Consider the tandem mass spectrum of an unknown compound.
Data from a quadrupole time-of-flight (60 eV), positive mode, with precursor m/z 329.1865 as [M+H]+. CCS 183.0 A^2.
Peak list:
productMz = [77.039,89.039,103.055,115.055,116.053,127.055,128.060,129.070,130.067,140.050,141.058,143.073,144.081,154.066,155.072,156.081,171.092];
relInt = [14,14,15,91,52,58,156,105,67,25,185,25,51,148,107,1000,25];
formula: C19H24N2O3
name: methyl 2-(3-{[(2-methylquinolin-6-yl)methyl]amino}oxan-3-yl)acetate
smiles: COC(=O)CC1(NCc2ccc3nc(C)ccc3c2)CCCOC1
